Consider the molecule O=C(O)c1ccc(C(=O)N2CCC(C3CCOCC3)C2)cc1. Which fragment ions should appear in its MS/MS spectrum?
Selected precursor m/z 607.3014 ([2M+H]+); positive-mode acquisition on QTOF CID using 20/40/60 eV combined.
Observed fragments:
mz,intensity,formula
304.155,100,C17H22NO4+
149.023,17,C8H5O3+
154.123,4,C9H16NO+
CCS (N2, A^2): 254.6
